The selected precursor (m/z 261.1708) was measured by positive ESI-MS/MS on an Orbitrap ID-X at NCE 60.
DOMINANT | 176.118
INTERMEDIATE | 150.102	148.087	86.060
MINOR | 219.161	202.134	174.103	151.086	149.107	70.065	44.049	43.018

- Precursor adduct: [M+H]+
- Composition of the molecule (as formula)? C14H20N4O
- Calc. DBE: 7
- Inferred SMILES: CC(=O)N1CCN(c2ncc3c(n2)CCCC3)CC1
- Name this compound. 1-[4-(5,6,7,8-tetrahydroquinazolin-2-yl)piperazin-1-yl]ethan-1-one
